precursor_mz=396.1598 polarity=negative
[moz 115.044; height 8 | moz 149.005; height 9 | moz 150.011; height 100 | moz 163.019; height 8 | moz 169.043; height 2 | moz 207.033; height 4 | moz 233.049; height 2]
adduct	[M-H]-
formula	C21H24ClN5O
fragments	207.033 C10H8ClN2O-; 150.011 C8H5ClN-; 149.005 C8H4ClN-; 115.044 C8H5N-
rdbe	12
groups	amide, tertiary amine, benzene ring, indole, piperidine, pyrimidine, aryl chloride
smiles	Cc1cc(CN2CCC(N(C)C(=O)c3[nH]c4ccccc4c3Cl)CC2)ncn1
instrument	Bruker timsTOF Pro 2
collision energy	60 eV
ccs	203.3
